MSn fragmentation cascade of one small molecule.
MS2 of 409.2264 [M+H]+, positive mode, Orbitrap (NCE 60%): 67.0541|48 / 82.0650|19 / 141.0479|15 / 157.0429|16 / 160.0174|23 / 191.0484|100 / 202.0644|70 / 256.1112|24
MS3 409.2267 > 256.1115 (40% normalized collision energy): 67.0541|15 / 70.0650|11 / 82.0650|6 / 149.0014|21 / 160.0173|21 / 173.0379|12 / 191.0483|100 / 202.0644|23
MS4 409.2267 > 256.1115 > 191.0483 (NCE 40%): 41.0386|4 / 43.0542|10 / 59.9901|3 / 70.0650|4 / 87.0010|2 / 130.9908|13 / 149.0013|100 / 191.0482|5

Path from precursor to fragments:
C20H33N4O3S+ -(C9H15NO)-> C11H18N3O2S+
What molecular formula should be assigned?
C20H32N4O3S
Suggested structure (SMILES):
C1CCC=C(CCNC(=O)C2CCN(S(=O)(=O)c3cn(C(C)C)cn3)CC2)C1
Annotated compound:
N-[2-(CYCLOHEX-1-EN-1-YL)ETHYL]-1-{[1-(PROPAN-2-YL)-1H-IMIDAZOL-4-YL]SULFONYL}PIPERIDINE-4-CARBOXAMIDE
